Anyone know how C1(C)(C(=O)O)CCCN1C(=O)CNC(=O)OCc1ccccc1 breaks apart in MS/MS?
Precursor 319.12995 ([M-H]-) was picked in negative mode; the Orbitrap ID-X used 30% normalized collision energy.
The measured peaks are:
<pre>
mz 211.07158, rel 1.000, annotation C9H11N2O4-
mz 193.06110, rel 0.031, annotation C9H9N2O3-
mz 167.08180, rel 0.963, annotation C8H11N2O2-
mz 128.07109, rel 0.552, annotation C6H10NO2-
mz 107.04964, rel 0.138, annotation C7H7O-
mz 41.99803, rel 0.983, annotation CNO-
</pre>
